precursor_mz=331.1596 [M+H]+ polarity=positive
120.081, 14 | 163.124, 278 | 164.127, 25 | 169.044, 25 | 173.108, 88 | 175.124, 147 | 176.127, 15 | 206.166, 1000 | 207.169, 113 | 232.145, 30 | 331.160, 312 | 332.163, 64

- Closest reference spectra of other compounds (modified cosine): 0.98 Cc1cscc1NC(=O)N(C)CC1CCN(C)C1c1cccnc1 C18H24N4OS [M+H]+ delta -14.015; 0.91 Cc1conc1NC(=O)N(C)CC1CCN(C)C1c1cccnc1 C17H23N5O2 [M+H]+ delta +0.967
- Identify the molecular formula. C17H22N4OS
- SMILES: c1cc(NC(=O)N(C)CC2CCN(C)C2c2cccnc2)cs1
- MS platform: Bruker timsTOF Pro 2
- Energy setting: 20 eV
- CCS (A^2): 180.8
